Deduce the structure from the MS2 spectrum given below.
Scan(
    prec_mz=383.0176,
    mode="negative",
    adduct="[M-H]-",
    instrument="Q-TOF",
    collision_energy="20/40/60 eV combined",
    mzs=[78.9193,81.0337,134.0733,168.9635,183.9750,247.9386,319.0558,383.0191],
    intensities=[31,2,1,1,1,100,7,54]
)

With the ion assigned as [M-H]-, the free molecule has mass 383.0176 + 1.0073 = 384.0249.
The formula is C14H17BrN4O2S (-1.8 ppm, RDBE 8).
Annotated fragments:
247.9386 C7H7BrNO2S-, loss of C7H9N3
78.9193 Br-, loss of C14H16N4O2S; bromide
Structure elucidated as Cc1cc(Br)ccc1S(=O)(=O)N1CCCCC1c1nc[nH]n1; its formula is C14H17BrN4O2S.
